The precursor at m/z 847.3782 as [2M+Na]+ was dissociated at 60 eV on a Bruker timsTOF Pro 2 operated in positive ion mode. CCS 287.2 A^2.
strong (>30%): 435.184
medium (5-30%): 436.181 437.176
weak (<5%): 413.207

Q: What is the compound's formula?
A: C22H28N4O2S
